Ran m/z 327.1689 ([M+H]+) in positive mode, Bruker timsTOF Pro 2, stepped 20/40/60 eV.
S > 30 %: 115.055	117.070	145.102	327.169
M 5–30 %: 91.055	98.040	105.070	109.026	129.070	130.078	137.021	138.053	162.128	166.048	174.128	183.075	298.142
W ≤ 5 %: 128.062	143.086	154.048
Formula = C17H21F3N2O
Smiles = Cc1ccccc1C1(CNC(=O)C2CNCC2C(F)(F)F)CC1
